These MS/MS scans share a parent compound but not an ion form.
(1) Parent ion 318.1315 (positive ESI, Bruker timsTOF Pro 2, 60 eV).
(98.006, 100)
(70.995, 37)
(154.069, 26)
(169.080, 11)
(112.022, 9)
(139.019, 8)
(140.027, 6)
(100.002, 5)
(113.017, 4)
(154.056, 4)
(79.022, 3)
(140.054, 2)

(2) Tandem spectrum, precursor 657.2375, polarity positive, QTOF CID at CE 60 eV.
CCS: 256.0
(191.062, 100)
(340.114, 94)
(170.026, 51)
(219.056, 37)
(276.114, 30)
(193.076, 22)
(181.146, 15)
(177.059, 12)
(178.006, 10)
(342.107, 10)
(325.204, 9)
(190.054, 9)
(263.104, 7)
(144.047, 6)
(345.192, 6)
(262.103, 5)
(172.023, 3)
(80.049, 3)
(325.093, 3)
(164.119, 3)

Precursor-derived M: 317.1242 from 318.1315 as [M+H]+; 317.1241 from 657.2375 as [2M+Na]+.
- Molecular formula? C13H23N3O2S2
- Which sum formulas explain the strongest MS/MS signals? from the [M+H]+ precursor, 169.080 C8H13N2S+; 154.069 C8H12NS+; 112.022 C5H6NS+; 98.006 C4H4NS+; 70.995 C3H3S+
- Which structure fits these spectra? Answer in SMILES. CS(=O)CC(C)NC(=O)NCc1csc(C(C)(C)C)n1
- Any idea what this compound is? 1-[(2-tert-butyl-1,3-thiazol-4-yl)methyl]-3-(1-methanesulfinylpropan-2-yl)urea
